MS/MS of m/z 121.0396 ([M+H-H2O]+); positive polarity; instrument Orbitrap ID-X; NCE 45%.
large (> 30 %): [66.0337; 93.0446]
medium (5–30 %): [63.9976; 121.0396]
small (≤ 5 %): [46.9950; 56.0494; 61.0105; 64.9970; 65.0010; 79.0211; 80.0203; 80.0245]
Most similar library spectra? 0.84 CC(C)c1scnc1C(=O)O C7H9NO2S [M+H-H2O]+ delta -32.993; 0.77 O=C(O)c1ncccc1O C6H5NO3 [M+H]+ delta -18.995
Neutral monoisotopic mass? 138.0429
Empirical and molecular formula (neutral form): C6H6N2O2
Any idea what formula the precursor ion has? C6H5N2O+
Molecule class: Azoles / Imidazoles
Predicted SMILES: c1ncc(C=CC(=O)O)[nH]1
State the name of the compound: urocanic acid
What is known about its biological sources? Homo sapiens
